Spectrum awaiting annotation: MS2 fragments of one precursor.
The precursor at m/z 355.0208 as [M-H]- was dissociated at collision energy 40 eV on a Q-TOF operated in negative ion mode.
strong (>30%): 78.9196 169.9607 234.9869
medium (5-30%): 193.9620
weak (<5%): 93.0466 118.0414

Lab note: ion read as [M-H]-, so M = 355.0208 + 1.0073 = 356.0281 Da.
Elemental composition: C16H13BrN4O, +2.3 ppm, RDBE 12.
Given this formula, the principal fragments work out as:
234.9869 C10H8BrN2-, loss of C6H4N2O
78.9196 Br-, loss of C16H12N4O; bromide
For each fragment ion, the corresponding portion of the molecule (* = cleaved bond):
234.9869 *c1cnn(-c2ccc(Br)cc2)c1C
The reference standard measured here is 1-(4-bromophenyl)-5-methyl-N-(pyridin-3-yl)-1H-pyrazole-4-carboxamide, C16H13BrN4O, Cc1c(C(=O)Nc2cccnc2)cnn1-c1ccc(Br)cc1.
